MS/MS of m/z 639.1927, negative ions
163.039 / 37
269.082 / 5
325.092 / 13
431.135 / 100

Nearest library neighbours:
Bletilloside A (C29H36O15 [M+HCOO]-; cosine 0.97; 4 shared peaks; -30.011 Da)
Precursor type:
[M+HCOO]-
Which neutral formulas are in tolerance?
C28H34O14 (-0.6 ppm), C23H28F2N10O5S (+2.0 ppm), C18H36Cl2N8O10 (+2.3 ppm), C16H37F3N6O10S2 (-3.3 ppm), C20H26F4N10O7 (+3.9 ppm); 395 CHNOPSFCl formulas within 5 ppm
Deduce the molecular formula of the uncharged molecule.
C28H34O14
PRECURSOR_FORMULA:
C29H35O16-
Groups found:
ester, alcohol, glycoside, benzene ring
Structure, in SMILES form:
O=C(C=Cc1ccc(OC2OC(CO)C(O)C(O)C2O)cc1)OCc1ccc(OC2OC(CO)C(O)C(O)C2O)cc1
Which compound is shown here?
Shancigusin I
Which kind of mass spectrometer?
Orbitrap ID-X
Energy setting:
NCE 20%
